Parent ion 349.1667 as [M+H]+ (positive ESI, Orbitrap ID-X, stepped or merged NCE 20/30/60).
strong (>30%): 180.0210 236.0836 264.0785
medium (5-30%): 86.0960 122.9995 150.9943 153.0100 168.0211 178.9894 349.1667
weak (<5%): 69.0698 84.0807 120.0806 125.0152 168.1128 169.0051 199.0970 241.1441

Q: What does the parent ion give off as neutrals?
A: C5H11N (piperidine) to 264.0785
Q: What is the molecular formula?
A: C19H25ClN2O2
Q: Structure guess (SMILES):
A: O=C(Cc1c(Cl)cccc1C(=O)N1CCCCC1)N1CCCCC1
